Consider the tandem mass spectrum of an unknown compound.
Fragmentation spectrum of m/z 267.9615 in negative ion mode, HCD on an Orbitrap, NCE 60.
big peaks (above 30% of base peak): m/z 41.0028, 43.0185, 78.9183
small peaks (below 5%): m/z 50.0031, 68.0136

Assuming [M-H]-, what neutral mass results? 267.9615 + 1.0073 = 268.9688 Da.
Allowing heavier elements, C10H8BrNO3 fits at +0.1 ppm (RDBE 7).
MS2 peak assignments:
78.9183 Br-, loss of C10H7NO3; bromide
43.0185 C2H3O-, loss of C8H4BrNO2
41.0028 C2HO-, loss of C8H6BrNO2
Best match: O=C(O)C1CC(c2cccc(Br)c2)=NO1 [C10H8BrNO3]
